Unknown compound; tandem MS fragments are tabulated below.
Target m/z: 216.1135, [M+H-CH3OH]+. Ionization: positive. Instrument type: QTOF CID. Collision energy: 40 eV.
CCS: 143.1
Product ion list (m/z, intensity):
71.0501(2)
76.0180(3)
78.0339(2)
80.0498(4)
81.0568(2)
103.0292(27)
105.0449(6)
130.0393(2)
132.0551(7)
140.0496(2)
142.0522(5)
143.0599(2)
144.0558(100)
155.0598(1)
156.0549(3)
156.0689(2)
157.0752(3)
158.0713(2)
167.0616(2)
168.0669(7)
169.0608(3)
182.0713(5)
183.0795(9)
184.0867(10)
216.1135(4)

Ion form [M+H-CH3OH]+; neutral M computed as 216.1135 + 31.0189 = 247.1324.
Entry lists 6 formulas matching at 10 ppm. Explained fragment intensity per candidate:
C13H17N3O2 +1.5 ppm, 95%
C10H18FN3O3 -3.2 ppm, 16%
C11H22NO3P -5.2 ppm, 11%
C12H22ClNO2 -5.9 ppm, 9%
C8H17F4N3O +6.7 ppm, 50%
C13H17N3O2 accounts for m/z 184.0867 as C11H10N3+, something the runner-up C8H17F4N3O cannot do.
C13H17N3O2 is favoured by the fragmentation data (+1.5 ppm; RDBE 7).
Candidate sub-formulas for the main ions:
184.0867 C11H10N3+, loss of methanol (CH4O)
183.0795 C11H9N3+, loss of CH5O
168.0669 C11H8N2+, loss of CH6NO
144.0558 C8H6N3+, loss of C4H8O
132.0551 C7H6N3+, loss of C5H8O
105.0449 C6H5N2+, loss of C6H9NO
103.0292 C6H3N2+, loss of C6H11NO
Substructures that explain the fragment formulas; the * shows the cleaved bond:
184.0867 *CC1CC(*)CN1c1ncccc1C#N
183.0795 *CC1CC(*)CN1c1ncccc1C#N
132.0551 *CN(*)c1ncccc1C#N
105.0449 *c1ncccc1C#N
Structure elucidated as COCC1CC(OC)CN1c1ncccc1C#N; its formula is C13H17N3O2.
